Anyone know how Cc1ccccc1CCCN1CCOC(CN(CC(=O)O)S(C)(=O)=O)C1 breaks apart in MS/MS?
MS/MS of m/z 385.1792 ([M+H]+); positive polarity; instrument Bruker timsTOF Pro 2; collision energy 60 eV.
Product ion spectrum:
HIGH (> 30 %): 105.070 [C8H9+]
MID (5–30 %): 77.039 [C6H5+], 79.055 [C6H7+], 88.077 [C4H10NO+], 100.076 [C5H10NO+], 103.055 [C8H7+], 114.092 [C6H12NO+], 122.028 [C3H8NO2S+]
